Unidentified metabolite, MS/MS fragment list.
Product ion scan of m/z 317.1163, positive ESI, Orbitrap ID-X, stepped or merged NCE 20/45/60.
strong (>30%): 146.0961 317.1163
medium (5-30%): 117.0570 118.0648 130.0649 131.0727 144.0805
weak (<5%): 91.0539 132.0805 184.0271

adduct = [M+H]+
formula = C16H17ClN4O
smiles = NC(=O)c1cnc(N2CCC(c3ccccn3)CC2)c(Cl)c1
